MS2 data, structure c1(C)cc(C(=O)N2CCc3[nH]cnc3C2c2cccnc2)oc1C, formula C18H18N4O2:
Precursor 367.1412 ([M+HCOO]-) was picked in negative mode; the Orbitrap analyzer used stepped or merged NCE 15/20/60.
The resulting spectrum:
abundant [>30%] | 321.1353 [C18H17N4O2-] / 170.0717 [C10H8N3-]
less abundant [5-30%] | 138.0555 [C7H8NO2-] / 168.0560 [C10H6N3-] / 41.9981 [CNO-] / 143.0612 [C9H7N2-]
